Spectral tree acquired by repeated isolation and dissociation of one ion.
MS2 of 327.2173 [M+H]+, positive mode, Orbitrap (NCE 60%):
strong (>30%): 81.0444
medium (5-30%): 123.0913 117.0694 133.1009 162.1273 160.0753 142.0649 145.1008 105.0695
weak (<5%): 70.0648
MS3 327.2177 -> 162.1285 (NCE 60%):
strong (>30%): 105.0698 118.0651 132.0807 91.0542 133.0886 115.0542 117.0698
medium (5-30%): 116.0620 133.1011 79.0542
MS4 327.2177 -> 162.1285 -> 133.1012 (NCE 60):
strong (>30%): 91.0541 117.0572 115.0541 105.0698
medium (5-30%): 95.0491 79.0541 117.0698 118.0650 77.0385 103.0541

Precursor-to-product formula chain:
C19H27N4O+ -(C8H11N3O)-> C11H16N+ -(CH3N)-> C10H13+
1. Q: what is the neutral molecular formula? C19H26N4O
2. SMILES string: CCc1ccc2c(c1)CCN(C(=O)NCc1ccn(C(C)C)n1)C2
